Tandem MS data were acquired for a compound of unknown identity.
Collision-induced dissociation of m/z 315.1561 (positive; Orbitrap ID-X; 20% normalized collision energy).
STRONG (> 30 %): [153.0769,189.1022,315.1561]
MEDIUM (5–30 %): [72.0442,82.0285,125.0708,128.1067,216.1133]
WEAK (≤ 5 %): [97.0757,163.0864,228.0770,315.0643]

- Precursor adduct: [M+H]+
- Neutral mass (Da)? 314.1491
- What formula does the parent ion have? C15H19N6O2+
- Fragment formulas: 216.1133 C12H14N3O+, 189.1022 C11H13N2O+, 163.0864 C9H11N2O+, 153.0769 C6H9N4O+, 72.0442 C3H6NO+
- Formula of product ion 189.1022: C11H13N2O+
- The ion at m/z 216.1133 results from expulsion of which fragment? C3H5N3O
- Formula: C15H18N6O2
- Sum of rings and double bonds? 10
- What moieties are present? amide, furan, pyrazole
- Annotated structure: Cc1nn(CCNC(=O)c2cn(C)nn2)c(C)c1-c1ccco1
